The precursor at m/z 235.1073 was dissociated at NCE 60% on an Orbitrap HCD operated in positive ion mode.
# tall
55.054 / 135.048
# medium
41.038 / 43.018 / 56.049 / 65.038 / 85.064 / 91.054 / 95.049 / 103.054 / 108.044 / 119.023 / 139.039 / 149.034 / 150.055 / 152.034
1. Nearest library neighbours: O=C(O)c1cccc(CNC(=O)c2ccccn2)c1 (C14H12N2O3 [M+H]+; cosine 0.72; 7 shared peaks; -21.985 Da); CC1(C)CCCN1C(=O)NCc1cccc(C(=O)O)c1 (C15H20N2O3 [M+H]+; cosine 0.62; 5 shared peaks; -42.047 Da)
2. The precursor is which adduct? [M+H]+
3. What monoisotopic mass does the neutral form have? 234.1004
4. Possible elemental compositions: C10H16F2N2S (-0.9 ppm), C12H14N2O3 (-1.8 ppm), C7H15ClN6O (+1.9 ppm), C6H15N6O2P (+2.6 ppm), C7H14F4N2O2 (+3.8 ppm)
5. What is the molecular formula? C12H14N2O3
6. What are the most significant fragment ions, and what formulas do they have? 149.034 C7H5N2O2+; 119.023 C6H3N2O+; 55.054 C4H7+; 41.038 C3H5+
7. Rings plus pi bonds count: 7
8. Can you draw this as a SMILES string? CC(C)(C)Cc1noc2ncc(C(=O)O)cc12
9. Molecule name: 3-(2,2-dimethylpropyl)-[1,2]oxazolo[5,4-b]pyridine-5-carboxylic acid
